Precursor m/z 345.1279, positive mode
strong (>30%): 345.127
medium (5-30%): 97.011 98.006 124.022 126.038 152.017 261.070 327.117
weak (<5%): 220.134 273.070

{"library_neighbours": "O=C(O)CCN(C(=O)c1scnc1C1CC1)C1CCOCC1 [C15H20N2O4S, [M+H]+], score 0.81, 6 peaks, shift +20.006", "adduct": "[M+H]+", "neutral_mass": "344.1195", "formula": "C18H20N2O3S", "fragments": "261.070 C13H13N2O2S+; 152.017 C7H6NOS+; 126.038 C6H8NS+; 124.022 C6H6NS+; 98.006 C4H4NS+", "smiles": "c1cc(OCC2CCOC2)ccc1NC(=O)c1scnc1C1CC1", "instrument": "Bruker timsTOF Pro 2", "collision_energy": "20/40/60 eV combined", "ccs": "181.4"}
